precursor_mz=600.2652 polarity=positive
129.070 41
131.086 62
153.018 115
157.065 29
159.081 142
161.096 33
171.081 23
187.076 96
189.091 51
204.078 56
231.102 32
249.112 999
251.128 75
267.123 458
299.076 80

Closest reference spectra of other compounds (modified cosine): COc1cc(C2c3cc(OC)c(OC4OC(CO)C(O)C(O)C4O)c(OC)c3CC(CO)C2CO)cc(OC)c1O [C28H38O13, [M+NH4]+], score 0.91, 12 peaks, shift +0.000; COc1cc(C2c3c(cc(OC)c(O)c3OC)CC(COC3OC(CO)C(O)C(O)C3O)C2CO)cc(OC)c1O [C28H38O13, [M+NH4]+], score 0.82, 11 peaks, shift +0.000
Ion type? [M+NH4]+
Which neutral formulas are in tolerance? C28H38O13 (+0.2 ppm), C32H32FN6O2P (+0.9 ppm), C23H32F6N8OS (-1.8 ppm), C21H40ClF4N6O2PS (+3.1 ppm); 294 CHNOPSFCl formulas within 5 ppm
Formula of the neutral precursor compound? C28H38O13
Identify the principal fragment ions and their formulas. 267.123 C14H19O5+, 249.112 C14H17O4+, 159.081 C11H11O+
What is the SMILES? COc1cc(C2c3c(cc(OC)c(O)c3OC)CC(CO)C2COC2OC(CO)C(O)C(O)C2O)cc(OC)c1O
Exam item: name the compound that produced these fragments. (-)-Lyoniresinol 9'-O-glucoside
MS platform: Orbitrap ID-X
CE: merged NCE 15/20/60
